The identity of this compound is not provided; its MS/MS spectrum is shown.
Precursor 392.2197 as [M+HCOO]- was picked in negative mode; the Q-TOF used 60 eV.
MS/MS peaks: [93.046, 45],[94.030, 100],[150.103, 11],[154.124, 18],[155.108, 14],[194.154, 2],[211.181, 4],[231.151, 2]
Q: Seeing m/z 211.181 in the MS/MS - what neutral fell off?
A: C8H7NO4
Q: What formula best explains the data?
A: C19H29N3O3
Q: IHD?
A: 7
Q: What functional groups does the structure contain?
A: amide; pyridine
Q: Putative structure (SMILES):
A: CC(CNC(=O)C1CCC(C)(C)CC1)NC(=O)COc1cccnc1
